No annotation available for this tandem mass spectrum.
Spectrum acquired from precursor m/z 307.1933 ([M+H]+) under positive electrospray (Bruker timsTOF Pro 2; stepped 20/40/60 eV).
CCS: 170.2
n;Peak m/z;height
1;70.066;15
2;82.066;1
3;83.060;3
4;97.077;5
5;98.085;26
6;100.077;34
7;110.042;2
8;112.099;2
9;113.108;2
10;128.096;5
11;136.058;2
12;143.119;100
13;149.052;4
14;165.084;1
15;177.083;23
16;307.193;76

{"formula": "C16H23FN4O", "smiles": "CCn1c(CN2CCN(CCO)CC2)nc2cc(F)ccc21"}
